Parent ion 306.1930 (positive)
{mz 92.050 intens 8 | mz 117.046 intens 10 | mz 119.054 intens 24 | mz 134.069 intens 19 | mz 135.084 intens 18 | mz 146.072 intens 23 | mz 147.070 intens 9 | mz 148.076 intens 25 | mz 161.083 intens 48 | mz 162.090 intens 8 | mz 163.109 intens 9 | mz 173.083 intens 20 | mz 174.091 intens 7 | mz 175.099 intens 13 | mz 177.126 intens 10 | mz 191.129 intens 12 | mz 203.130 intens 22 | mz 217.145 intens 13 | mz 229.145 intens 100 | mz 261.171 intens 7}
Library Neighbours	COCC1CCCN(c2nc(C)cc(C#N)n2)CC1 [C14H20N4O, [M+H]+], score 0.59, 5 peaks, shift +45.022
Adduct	[M+H]+
Candidate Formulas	C15H23N5O2 (+1.8 ppm), C15H31NOS2 (+3.3 ppm), C13H28N3O3P (-3.6 ppm), C13H22F3N5 (+9.8 ppm); 10 CHNOPSFCl formulas within 10 ppm
Formula	C15H23N5O2
Fragments	229.145 C13H17N4+; 217.145 C12H17N4+; 203.130 C11H15N4+; 191.129 C10H15N4+; 175.099 C9H11N4+; 173.083 C9H9N4+; 161.083 C8H9N4+; 146.072 C8H8N3+
Groups	amide; methoxy; piperidine; pyrrolidine; pyrimidine
Name	(2S,4S)-4-methoxy-1-[6-(piperidin-1-yl)pyrimidin-4-yl]pyrrolidine-2-carboxamide
Smiles	c1(N2CC(OC)CC2C(N)=O)cc(N2CCCCC2)ncn1
Instrument	Bruker timsTOF Pro 2
Collision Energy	60 eV
Ccs	174.2
